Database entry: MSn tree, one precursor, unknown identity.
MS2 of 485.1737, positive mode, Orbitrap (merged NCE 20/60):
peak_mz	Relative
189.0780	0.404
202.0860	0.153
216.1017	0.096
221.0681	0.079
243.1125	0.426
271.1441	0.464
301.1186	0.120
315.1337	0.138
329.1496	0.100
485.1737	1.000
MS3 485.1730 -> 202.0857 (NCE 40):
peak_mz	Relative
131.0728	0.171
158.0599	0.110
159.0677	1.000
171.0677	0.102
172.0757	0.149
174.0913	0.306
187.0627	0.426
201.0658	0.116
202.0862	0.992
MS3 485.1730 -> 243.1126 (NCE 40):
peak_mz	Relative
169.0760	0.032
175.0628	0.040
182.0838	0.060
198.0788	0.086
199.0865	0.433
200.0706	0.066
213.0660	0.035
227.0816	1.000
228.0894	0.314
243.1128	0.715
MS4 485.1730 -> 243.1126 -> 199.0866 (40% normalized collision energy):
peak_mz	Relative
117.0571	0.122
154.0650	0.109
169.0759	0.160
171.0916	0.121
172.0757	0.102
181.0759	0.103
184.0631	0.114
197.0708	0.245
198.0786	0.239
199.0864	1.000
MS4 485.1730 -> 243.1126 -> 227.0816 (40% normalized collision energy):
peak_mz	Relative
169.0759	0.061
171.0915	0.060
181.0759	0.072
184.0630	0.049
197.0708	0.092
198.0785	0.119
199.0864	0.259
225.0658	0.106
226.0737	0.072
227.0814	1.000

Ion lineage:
C25H29N2O6S+ -(C11H14O4S)-> C14H15N2O2+ -(C2H4O)-> C12H11N2O+
C25H29N2O6S+ -(C11H14O4S)-> C14H15N2O2+ -(CH4)-> C13H11N2O2+
1. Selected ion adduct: [M+H]+
2. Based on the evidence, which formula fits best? C25H28N2O6S
3. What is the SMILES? CCOC(=O)C1CCCN(c2c(S(=O)(=O)c3ccccc3)cnc3cc(OC)c(OC)cc23)C1
